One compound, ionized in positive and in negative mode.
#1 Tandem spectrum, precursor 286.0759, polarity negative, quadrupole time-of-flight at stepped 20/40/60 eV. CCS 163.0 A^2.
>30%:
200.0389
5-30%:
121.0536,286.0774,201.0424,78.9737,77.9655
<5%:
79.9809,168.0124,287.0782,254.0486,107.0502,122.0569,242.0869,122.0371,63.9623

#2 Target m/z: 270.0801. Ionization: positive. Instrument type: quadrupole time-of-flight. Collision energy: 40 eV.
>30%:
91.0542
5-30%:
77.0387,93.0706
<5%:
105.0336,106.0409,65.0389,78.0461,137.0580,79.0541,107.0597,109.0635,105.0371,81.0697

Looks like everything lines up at 287.0832 from 286.0759 as [M-H]-; 287.0834 from 270.0801 as [M+H-H2O]+ neutral.
- Formula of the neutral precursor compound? C12H17NO5S
- Exercise: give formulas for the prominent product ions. from the [M-H]- precursor, 200.0389 C8H10NO3S-, 79.9809 H2NO2S-, 78.9737 HNO2S-, 77.9655 NO2S-
- Inferred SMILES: COc1ccc(C)cc1S(=O)(=O)NCCCC(=O)O
